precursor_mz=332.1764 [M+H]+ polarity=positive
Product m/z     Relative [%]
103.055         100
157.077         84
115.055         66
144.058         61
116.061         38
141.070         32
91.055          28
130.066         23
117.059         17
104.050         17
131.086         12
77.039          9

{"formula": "C21H21N3O", "precursor_ion": "C21H22N3O+", "diagnostic_ions": "91.055 = benzyl/tropylium, 77.039 = phenyl", "smiles": "Cc1ccccc1C1CC1C(=O)NCc1ncc(-c2ccccc2)[nH]1", "instrument": "Bruker timsTOF Pro 2", "collision_energy": "60 eV", "ccs": "190.6"}
